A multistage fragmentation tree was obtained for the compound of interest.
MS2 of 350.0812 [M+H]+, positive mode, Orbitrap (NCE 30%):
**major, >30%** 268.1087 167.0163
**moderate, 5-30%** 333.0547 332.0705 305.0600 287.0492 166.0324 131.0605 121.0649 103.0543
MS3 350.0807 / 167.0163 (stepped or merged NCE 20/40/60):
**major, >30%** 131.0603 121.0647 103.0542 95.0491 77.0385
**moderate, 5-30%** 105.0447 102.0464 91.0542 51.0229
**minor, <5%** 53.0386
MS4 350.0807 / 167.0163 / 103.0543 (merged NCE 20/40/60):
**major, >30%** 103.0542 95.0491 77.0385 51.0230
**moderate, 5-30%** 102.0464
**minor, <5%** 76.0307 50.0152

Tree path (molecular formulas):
C15H16N3O5S+, minus C7H9N3O3 gives C8H7O2S+, minus O2S gives C8H7+
Question: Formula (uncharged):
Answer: C15H15N3O5S
Question: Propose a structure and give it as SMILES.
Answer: NS(=O)(=O)c1ccc(CCNC(=O)c2ccnc(C(=O)O)c2)cc1
